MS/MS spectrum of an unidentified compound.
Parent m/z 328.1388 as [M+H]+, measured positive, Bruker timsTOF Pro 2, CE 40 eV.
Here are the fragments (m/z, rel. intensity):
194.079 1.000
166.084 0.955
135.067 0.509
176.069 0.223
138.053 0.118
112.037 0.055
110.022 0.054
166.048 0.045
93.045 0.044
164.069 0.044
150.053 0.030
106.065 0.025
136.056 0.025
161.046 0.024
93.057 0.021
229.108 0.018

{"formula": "C14H16F3N5O", "smiles": "O=C(Nc1nnc2ccccn12)C1CCN(CC(F)(F)F)CC1"}
